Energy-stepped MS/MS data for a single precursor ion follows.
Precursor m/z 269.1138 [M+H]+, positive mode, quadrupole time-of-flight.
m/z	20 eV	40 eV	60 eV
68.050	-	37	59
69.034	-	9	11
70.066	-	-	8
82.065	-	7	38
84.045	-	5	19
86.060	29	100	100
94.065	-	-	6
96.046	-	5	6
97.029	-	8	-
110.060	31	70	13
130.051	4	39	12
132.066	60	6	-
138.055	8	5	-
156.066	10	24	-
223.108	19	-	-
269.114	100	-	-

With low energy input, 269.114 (C12H17N2O5+) is the prominent product ion; with high energy input, 86.060 (C4H8NO+) is.
Fragments	223.108 C11H15N2O3+, 156.066 C7H10NO3+, 132.066 C5H10NO3+, 130.051 C5H8NO3+, 110.060 C6H8NO+, 86.060 C4H8NO+, 84.045 C4H6NO+, 82.065 C5H8N+
Formula	C12H16N2O5
Smiles	Cc1noc(C)c1CC(=O)N1CCOCC1C(=O)O
